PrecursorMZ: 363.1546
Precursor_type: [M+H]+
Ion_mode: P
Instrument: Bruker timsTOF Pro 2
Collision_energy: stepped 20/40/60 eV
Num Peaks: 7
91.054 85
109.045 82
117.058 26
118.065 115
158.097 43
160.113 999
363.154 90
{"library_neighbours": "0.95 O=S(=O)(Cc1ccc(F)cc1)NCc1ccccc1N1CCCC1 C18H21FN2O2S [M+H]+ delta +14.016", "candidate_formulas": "C19H23FN2O2S (+2.5 ppm), C11H27FN4O4S2 (+4.3 ppm), C19H18N6O2 (-5.0 ppm), C9H27ClN8OS2 (+9.8 ppm); 93 CHNOPSFCl formulas within 10 ppm", "formula": "C19H23FN2O2S", "fragments": "158.097 C11H12N+, 118.065 C8H8N+, 109.045 C7H6F+, 91.054 C7H7+", "smiles": "CN(Cc1ccccc1N1CCCC1)S(=O)(=O)Cc1ccc(F)cc1"}
